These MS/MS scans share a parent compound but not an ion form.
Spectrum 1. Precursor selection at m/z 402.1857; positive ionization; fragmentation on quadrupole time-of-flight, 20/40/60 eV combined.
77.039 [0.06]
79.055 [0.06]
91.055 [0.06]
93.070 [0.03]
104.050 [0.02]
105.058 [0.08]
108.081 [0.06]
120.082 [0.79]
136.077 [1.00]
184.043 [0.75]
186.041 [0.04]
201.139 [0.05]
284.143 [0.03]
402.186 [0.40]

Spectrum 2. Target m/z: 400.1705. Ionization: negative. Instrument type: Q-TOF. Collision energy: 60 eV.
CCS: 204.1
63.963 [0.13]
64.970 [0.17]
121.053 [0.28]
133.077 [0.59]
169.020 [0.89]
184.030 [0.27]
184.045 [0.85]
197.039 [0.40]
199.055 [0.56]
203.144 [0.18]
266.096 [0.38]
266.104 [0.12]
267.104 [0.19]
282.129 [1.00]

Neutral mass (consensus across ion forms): 401.1784 from 402.1857 as [M+H]+, 401.1778 from 400.1705 as [M-H]-
Q: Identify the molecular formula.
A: C21H27N3O3S
Q: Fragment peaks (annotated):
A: from the [M-H]- precursor, 266.096 C12H16N3O2S-; 199.055 C8H11N2O2S-; 197.039 C8H9N2O2S-; 184.045 C8H10NO2S-; 169.020 C7H7NO2S-
Q: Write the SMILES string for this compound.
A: CN(C)c1ccc(S(=O)(=O)NCC2CCN(C(=O)Cc3ccccc3)C2)cc1
